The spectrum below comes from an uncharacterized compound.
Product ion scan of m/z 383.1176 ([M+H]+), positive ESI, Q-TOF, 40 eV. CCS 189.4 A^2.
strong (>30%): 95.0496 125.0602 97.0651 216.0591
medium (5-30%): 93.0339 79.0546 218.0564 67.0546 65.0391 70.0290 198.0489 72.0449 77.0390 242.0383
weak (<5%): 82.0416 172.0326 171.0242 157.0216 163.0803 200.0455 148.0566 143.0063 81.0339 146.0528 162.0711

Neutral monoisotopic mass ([M+H]+): 383.1176 - 1.0073 = 382.1103 Da
152 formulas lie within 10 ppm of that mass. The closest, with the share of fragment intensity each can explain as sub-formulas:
C17H12F2N8O +0.3 ppm, 100%
C18H20ClFN2O4 +2.0 ppm, 100%
C16H19FN4O4S -2.0 ppm, 100%
C17H20FN2O5P +2.5 ppm, 100%
Tied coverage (C18H20ClFN2O4 / C17H12F2N8O). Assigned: C18H20ClFN2O4 | +2.0 ppm | RDBE 9
Fragment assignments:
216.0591 C10H12ClFNO+, loss of C8H9NO3
125.0602 C7H9O2+, loss of C11H12ClFN2O2
97.0651 C6H9O+, loss of C12H12ClFN2O3
95.0496 C6H7O+, loss of C12H14ClFN2O3
93.0339 C6H5O+, loss of C12H16ClFN2O3
79.0546 C6H7+, loss of C12H14ClFN2O4
70.0290 C3H4NO+, loss of C15H17ClFNO3
67.0546 C5H7+, loss of C13H14ClFN2O4
65.0391 C5H5+, loss of C13H16ClFN2O4
Substructures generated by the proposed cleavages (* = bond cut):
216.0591 *N1CCOC(c2ccc(F)c(Cl)c2)C1
125.0602 *C(COC)c1ccco1
97.0651 *CC(*)c1ccco1
95.0496 *CC(*)c1ccco1
The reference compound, COCC(NC(=O)N1CCOC(c2ccc(F)c(Cl)c2)C1)c1ccco1, has the formula C18H20ClFN2O4.
